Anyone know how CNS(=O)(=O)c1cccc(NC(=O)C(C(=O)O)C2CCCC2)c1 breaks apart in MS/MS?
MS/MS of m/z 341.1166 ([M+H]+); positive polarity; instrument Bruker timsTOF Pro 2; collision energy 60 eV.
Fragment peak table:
mz,intensity
132.045,17
122.060,29
104.050,16
94.065,29
92.050,100
87.007,13
81.070,56
79.054,24
77.038,18
75.023,38
68.997,13
65.039,22
